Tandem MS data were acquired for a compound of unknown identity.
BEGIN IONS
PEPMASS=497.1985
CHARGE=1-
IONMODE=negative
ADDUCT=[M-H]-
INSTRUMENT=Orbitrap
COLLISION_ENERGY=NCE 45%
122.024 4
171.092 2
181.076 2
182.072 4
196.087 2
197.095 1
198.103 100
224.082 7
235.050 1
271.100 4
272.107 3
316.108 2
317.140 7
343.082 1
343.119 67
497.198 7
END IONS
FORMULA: C32H26N4O2
SMILES: Cc1nc2c([nH]1)CCN(C(=O)c1ccc(NC(=O)c3ccccc3-c3ccccc3)cc1)c1ccccc1-2
NAME: Conivaptan
